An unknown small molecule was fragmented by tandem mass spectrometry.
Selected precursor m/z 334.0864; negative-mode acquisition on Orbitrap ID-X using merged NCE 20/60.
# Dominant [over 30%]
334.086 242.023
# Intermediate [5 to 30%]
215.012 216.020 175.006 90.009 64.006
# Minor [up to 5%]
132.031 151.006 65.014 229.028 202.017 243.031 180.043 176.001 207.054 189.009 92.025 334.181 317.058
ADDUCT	[M-H]-
PRECURSOR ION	C18H13ClN5-
FRAGMENTS	242.023 C11H5ClN5-; 132.031 C5H2N5-
FORMULA	C18H14ClN5
SMILES	Clc1ccc(-n2ncc3c(NCc4ccccc4)ncnc32)cc1
